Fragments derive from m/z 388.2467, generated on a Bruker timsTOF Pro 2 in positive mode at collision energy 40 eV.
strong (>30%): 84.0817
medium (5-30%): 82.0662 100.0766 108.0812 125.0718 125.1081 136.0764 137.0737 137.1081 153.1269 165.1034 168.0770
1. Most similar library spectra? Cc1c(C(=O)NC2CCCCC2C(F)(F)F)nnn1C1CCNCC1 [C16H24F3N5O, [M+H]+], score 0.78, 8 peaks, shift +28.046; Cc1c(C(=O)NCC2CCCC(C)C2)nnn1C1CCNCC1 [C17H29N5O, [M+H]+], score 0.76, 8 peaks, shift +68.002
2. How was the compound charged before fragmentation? [M+H]+
3. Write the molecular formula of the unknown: C19H29N7O2
4. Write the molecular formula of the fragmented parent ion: C19H30N7O2+
5. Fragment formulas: 165.1034 C9H13N2O+, 137.1081 C8H13N2+, 137.0737 C7H9N2O+, 136.0764 C8H10NO+, 125.1081 C7H13N2+, 125.0718 C6H9N2O+, 84.0817 C5H10N+, 82.0662 C5H8N+
6. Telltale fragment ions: 84.0817 = tetrahydropyridinium (piperidine type)
7. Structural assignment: Cc1c(C(=O)NC(C)c2nc(C3CCCCC3)no2)nnn1C1CCNCC1
